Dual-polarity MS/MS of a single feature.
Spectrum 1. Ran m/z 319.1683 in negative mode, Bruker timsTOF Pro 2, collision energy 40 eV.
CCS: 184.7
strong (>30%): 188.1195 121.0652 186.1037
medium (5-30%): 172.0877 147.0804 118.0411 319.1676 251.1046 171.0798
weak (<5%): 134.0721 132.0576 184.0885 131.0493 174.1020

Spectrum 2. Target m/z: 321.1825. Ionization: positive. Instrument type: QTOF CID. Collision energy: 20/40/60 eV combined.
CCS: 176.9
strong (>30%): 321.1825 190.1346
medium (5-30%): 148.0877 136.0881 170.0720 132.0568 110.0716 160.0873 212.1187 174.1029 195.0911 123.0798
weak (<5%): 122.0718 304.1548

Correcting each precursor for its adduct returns 320.1756 from 319.1683 as [M-H]-; 320.1752 from 321.1825 as [M+H]+.
1. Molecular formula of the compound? C18H20N6
2. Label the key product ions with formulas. from the [M-H]- precursor, 188.1195 C11H14N3-, 186.1037 C11H12N3-, 172.0877 C10H10N3-, 147.0804 C8H9N3-, 121.0652 C6H7N3-
3. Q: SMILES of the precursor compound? C1C(C2CC2)C(c2nc(C3CC3)n[nH]2)CN1c1cnccc1C#N
4. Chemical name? 3-[(3R,4R)-3-cyclopropyl-4-(3-cyclopropyl-1H-1,2,4-triazol-5-yl)pyrrolidin-1-yl]pyridine-4-carbonitrile
